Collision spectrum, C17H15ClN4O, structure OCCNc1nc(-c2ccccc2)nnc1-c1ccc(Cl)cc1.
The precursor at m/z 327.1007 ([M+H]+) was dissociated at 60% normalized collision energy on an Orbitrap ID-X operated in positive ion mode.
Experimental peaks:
(43.029 0.10),(69.044 0.13),(92.049 0.08),(95.049 0.09),(104.049 1.00),(117.057 0.10),(119.060 0.27),(138.010 0.48),(139.005 0.12),(143.073 0.11),(152.026 0.12),(153.021 0.19),(179.037 0.09),(246.103 0.14) C16H12N3+,(256.064 0.47),(282.080 0.21),(283.075 0.26) C15H12ClN4+,(295.075 0.20) C16H12ClN4+,(309.090 0.14) C17H14ClN4+,(327.101 0.08) C17H16ClN4O+
